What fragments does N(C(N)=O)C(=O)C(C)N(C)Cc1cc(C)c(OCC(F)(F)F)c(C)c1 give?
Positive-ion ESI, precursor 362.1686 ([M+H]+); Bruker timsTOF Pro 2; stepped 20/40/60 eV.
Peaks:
91.0545:10[C7H7+] 105.0704:2[C8H9+] 106.0778:8 134.0730:12 217.0840:100[C11H12F3O+]
